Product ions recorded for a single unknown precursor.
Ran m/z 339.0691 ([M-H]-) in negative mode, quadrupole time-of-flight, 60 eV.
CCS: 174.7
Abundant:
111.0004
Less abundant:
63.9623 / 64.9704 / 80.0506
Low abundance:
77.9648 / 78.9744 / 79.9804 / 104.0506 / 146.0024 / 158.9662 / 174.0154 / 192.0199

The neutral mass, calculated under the [M-H]- assumption, is 339.0691 + 1.0073 = 340.0764 Da.
Mass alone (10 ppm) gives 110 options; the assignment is C14H17ClN4O2S, error +0.9 ppm, RDBE 8.
Subformula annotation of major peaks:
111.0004 C6H4Cl-, loss of C8H12N4O2S
80.0506 C5H6N-, loss of C9H10ClN3O2S
77.9648 NO2S-, loss of C14H16ClN3
64.9704 HO2S-, loss of C14H15ClN4
63.9623 O2S-, loss of C14H16ClN4
Explained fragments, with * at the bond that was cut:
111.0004 *c1ccc(Cl)cc1
80.0506 *NC(*)C1CC1C
77.9648 *NS(*)(=O)=O
Identified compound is N-[(4-chlorophenyl)(2-methylcyclopropyl)methyl]-1-methyl-1H-1,2,3-triazole-5-sulfonamide; C14H17ClN4O2S; CC1CC1C(NS(=O)(=O)c1cnnn1C)c1ccc(Cl)cc1
